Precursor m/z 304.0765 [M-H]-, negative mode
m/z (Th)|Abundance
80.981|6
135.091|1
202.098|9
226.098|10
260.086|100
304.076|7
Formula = C14H15N3O3S
Precursor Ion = C14H14N3O3S-
Neutral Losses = CO2 (carbon dioxide) to 260.086
Groups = carboxylic acid, amide, thiophene, pyrazole
Smiles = c1(NC(=O)c2ccn(C3CCCC3)n2)cc(C(=O)O)cs1
Instrument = Bruker timsTOF Pro 2
Collision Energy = stepped 20/40/60 eV
Ccs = 179.6
